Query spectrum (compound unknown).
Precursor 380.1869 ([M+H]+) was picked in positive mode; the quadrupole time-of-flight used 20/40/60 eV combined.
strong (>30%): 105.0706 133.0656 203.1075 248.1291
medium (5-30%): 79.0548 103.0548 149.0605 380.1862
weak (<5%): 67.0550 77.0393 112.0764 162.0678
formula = C23H25NO4
rdbe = 12
groups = amide; benzene ring
smiles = O=C(NC1CCOc2ccccc21)C1(c2ccc3c(c2)OCCO3)CCCC1
